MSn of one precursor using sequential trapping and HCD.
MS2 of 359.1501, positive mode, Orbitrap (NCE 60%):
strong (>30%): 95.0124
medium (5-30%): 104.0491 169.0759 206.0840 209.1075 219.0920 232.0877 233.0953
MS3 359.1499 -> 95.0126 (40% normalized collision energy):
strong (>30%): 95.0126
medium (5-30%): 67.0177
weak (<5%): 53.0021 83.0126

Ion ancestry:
C21H19N4O2+ -(C16H16N4)-> C5H3O2+
ADDUCT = [M+H]+
FORMULA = C21H18N4O2
SMILES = Cc1ccccc1-n1nc2c(c1-n1cccc1)CN(C(=O)c1ccco1)C2
